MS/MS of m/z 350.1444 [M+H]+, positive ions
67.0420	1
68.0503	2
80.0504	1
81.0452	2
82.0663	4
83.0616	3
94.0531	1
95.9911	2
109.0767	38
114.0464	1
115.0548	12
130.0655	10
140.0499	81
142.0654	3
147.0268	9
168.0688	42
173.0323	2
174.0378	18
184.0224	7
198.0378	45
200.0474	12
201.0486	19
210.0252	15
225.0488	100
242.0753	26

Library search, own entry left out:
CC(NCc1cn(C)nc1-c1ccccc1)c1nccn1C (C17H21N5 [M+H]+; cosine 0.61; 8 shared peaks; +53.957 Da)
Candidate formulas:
C19H19N5S (+2.9 ppm), C9H25FN5O4PS (+6.4 ppm), C16H25F2NOS2 (+7.3 ppm); 63 CHNOPSFCl formulas within 10 ppm
What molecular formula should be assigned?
C19H19N5S
Product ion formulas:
242.0753 C13H12N3S+; 225.0488 C13H9N2S+; 210.0252 C12H6N2S+; 109.0767 C6H9N2+
Index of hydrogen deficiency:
13
What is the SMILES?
N(c1nc(C)nc2sc(-c3ccccc3)cc12)C(C)c1ccnn1C
Instrument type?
Bruker timsTOF Pro 2
CE:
60 eV
CCS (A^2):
191.3
